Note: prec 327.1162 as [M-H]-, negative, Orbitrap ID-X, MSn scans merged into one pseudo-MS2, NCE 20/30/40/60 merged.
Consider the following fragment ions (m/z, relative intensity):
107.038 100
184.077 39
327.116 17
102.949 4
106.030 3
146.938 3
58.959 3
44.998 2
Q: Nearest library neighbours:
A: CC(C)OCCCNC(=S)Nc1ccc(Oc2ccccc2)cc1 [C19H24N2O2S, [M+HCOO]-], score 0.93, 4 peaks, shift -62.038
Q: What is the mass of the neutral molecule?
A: 328.1245
Q: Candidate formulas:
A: C10H16N8O5 (-2.7 ppm), C18H20N2O2S (-3.3 ppm), C12H25ClN2O4S (+3.4 ppm), C12H19F3N2O5 (-3.4 ppm); 31 CHNOPSFCl formulas within 5 ppm
Q: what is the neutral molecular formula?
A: C18H20N2O2S
Q: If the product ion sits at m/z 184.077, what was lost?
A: C6H9NOS
Q: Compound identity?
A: 1-(4-phenoxyphenyl)-3-(tetrahydrofuran-2-ylmethyl)thiourea
Q: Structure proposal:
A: S=C(NCC1CCCO1)Nc1ccc(Oc2ccccc2)cc1
